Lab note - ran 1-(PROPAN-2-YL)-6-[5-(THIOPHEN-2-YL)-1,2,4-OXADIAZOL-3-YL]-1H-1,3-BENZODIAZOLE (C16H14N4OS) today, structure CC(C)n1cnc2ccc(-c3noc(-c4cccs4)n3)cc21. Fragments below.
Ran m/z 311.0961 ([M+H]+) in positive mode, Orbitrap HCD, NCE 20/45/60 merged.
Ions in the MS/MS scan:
> 30 %	110.9899, 160.0506, 269.0493 [C13H9N4OS+], 311.0963 [C16H15N4OS+]
5–30 %	144.0557, 159.0666 [C8H7N4+]
≤ 5 %	158.0589 [C8H6N4+], 226.0437
